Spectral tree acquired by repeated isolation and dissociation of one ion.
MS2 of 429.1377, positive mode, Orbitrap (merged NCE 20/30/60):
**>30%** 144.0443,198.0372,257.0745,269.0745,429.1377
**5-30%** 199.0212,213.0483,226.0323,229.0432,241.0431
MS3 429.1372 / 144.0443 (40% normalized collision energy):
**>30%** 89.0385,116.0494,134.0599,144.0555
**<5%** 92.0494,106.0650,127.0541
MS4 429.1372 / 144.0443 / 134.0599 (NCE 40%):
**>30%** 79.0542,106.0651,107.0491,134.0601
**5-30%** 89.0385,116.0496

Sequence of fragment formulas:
C24H21N4O2S+, minus C15H15N3OS gives C9H6NO+
Precursor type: [M+H]+. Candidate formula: C24H20N4O2S. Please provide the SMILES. c1cc2c(C(=O)NCc3ccc4c(c3)Sc3ncccc3C(=O)N4CC)cccc2[nH]1. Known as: N-[(6-ETHYL-5-OXO-5,6-DIHYDROPYRIDO[2,3-B][1,5]BENZOTHIAZEPIN-9-YL)METHYL]-1H-INDOLE-4-CARBOXAMIDE.
